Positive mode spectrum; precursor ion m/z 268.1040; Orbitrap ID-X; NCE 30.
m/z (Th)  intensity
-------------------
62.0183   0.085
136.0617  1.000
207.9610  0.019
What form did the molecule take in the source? [M+H]+. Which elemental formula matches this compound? C10H13N5O4. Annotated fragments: 136.0617 C5H6N5+. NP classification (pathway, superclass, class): Carbohydrates > Nucleosides > Purine nucleos(t)ides. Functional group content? alcohol, imidazole, pyrimidine. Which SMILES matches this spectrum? Nc1ncnc2c1ncn2C1OC(CO)C(O)C1O. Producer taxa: Crocus sativus, Ophiocordyceps sinensis, Panax ginseng and others.
